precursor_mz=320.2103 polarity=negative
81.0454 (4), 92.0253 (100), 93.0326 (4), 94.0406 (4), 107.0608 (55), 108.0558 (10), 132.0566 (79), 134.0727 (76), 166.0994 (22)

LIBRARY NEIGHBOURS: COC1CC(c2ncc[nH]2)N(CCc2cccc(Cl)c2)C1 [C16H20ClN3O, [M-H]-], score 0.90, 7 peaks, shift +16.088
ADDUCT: [M-H]-
FORMULA: C16H27N5O2
PRECURSOR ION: C16H26N5O2-
SMILES: COC1CC(c2ncc[nH]2)N(CCC(=O)N2CCN(C)CC2)C1
NAME: 3-[(4R)-2-(1H-imidazol-2-yl)-4-methoxypyrrolidin-1-yl]-1-(4-methylpiperazin-1-yl)propan-1-one
INSTRUMENT: Bruker timsTOF Pro 2
COLLISION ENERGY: 60 eV
CCS: 178.4
